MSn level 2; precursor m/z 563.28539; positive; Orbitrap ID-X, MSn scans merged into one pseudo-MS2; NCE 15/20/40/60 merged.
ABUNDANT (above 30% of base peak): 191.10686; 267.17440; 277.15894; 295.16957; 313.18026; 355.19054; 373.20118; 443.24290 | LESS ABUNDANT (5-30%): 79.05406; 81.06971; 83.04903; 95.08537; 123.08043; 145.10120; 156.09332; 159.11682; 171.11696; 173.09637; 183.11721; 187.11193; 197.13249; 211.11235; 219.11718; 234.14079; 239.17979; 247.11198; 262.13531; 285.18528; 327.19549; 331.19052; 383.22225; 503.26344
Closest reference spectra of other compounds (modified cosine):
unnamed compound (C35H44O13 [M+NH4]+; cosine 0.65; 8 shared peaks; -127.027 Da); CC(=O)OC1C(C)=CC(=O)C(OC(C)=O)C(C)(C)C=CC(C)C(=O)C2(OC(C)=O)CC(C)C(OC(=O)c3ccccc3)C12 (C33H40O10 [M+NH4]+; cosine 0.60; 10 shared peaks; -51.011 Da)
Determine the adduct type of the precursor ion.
[M+H]+
What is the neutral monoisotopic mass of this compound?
562.2778
Possible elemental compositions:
C18H40ClF5N8O4 (0.0 ppm), C30H42O10 (+0.6 ppm), C34H40ClFN2O2 (+3.3 ppm), C25H41F6N2O3P (+3.9 ppm), C19H41F3N10O2S2 (-4.7 ppm); 171 CHNOPSFCl formulas within 5 ppm
Based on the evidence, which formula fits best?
C30H42O10
Formula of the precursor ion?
C30H43O10+
Characteristic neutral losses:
C2H4O2 (acetic acid) to 503.26344
Give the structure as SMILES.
CCCC(=O)OC1C(C)CC2(OC(C)=O)C(=O)C3(C)C4CC(C)(C)C(OC(C)=O)C4C(=O)C3(C)C(OC(C)=O)C12
